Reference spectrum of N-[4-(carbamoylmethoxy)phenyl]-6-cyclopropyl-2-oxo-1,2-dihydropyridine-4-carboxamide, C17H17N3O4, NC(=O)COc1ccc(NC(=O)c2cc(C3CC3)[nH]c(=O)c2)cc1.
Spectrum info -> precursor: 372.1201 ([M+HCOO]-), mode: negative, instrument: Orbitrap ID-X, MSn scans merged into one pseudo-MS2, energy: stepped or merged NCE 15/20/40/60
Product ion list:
m/e	134.0247	326.1155	268.0852	134.0610	106.0299	283.1088	78.0349	133.0533	269.0931	41.9983	107.0376	148.0404
int	100	99	72	13	12	10	9	8	4	3	3	2
